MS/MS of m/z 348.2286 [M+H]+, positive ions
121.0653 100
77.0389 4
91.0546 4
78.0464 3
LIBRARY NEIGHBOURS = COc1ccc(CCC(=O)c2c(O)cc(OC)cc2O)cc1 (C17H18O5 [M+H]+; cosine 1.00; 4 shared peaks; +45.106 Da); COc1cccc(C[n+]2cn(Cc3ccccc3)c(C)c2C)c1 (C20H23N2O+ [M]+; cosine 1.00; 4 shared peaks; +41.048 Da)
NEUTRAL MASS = 347.2209
FORMULA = C19H29N3O3
GROUPS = amide; methoxy; urea; benzene ring
SMILES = COc1ccc(CN(C)C(=O)NCCNC(=O)CC2CCCC2)cc1
NAME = 2-cyclopentyl-N-[2-({[(4-methoxyphenyl)methyl](methyl)carbamoyl}amino)ethyl]acetamide
INSTRUMENT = Bruker timsTOF Pro 2
COLLISION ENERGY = stepped 20/40/60 eV
CCS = 193.7
